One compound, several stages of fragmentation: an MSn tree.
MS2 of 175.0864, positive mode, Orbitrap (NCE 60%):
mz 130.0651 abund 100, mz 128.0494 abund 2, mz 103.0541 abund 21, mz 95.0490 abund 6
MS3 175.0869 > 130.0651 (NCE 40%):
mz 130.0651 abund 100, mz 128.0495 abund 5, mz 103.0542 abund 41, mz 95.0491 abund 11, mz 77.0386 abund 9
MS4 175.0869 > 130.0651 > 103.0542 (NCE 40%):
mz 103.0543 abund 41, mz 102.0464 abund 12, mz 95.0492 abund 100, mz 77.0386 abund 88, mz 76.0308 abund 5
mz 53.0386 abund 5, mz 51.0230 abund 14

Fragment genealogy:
C10H11N2O+ -(CH3NO)-> C9H8N+ -(CHN)-> C8H7+
{"adduct": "[M+H]+", "formula": "C10H10N2O", "np_class": "Alkaloids / Tryptophan alkaloids", "name": "indole-3-acetamide", "smiles": "NC(=O)Cc1c[nH]c2ccccc12", "reported_from": "Pseudomonas savastanoi, Arabidopsis thaliana"}
